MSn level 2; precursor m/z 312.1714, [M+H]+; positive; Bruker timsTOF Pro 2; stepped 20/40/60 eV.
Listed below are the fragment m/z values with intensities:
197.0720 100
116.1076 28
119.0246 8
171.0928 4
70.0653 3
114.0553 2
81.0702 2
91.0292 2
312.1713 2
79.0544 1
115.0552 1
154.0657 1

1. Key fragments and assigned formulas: 197.0720 C12H9N2O+; 119.0246 C6H3N2O+; 116.1076 C6H14NO+
2. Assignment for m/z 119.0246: C6H3N2O+
3. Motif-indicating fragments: 70.0653 = pyrrolinium (proline/pyrrolidine immonium)
4. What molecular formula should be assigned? C18H21N3O2
5. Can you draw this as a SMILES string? O=C(Nc1ccnc(-c2ccccc2)c1)N1CCCC1CCO
